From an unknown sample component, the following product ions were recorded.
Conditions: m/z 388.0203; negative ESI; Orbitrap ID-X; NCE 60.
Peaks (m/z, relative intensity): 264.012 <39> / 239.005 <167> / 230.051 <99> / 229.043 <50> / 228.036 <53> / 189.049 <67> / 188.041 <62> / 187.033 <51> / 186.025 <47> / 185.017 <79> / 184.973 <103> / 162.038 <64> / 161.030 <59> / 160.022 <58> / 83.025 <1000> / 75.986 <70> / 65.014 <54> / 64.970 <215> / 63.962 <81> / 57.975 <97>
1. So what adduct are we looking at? [M-H]-
2. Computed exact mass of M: 389.0271
3. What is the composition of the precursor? C14H15ClN3O4S2-
4. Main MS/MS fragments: 229.043 C12H9N2OS-, 189.049 C10H9N2S-, 187.033 C10H7N2S-, 185.017 C10H5N2S-, 75.986 CH2NOS-, 64.970 HO2S-, 63.962 O2S-, 57.975 CNS-
5. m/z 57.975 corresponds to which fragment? CNS-
6. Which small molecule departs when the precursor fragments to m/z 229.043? C2H6ClNO3S
7. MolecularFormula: C14H16ClN3O4S2
8. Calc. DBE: 8
9. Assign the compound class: Benzenoids > Benzene and substituted derivatives > Benzenesulfonamides
10. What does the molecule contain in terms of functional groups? amide, alcohol, sulfonamide, benzene ring, thiazole, aryl chloride
11. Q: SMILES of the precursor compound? CC(=O)Nc1nc(C)c(-c2ccc(Cl)c(S(=O)(=O)NCCO)c2)s1
12. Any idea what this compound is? PIK-93
